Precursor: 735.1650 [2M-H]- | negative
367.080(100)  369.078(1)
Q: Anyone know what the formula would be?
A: C16H20N2O4S2
Q: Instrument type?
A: Bruker timsTOF Pro 2
Q: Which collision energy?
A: 20 eV
Q: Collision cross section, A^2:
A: 260.5
